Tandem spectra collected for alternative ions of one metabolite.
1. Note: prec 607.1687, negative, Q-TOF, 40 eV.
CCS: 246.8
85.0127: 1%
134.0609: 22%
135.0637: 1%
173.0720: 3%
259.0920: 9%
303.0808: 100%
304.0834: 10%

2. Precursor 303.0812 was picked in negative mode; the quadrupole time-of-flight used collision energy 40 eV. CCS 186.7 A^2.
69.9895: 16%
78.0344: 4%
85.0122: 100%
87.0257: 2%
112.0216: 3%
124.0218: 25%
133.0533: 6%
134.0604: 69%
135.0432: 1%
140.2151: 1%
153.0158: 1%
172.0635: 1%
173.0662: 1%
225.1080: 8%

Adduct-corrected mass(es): 304.0880 from 607.1687 as [2M-H]-; 304.0885 from 303.0812 as [M-H]-.
- Give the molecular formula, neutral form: C15H16N2O3S
- Fragment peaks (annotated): from the [2M-H]- precursor, 303.0808 C15H15N2O3S-; 259.0920 C14H15N2OS-; 134.0609 C8H8NO-
- Structure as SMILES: Cc1cc(C(=O)O)cc(C(=O)NCc2nc(C)c(C)s2)c1
